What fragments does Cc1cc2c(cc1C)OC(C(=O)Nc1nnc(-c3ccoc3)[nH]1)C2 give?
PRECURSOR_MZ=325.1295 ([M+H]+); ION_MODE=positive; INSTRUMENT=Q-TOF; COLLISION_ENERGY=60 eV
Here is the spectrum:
strong (>30%): 91.0549 119.0861
medium (5-30%): 77.0395 79.0553 81.0455 103.0548 104.0626 109.0404 115.0550 116.0620 117.0704 123.0672 147.0809 149.0463 151.0619 177.0412
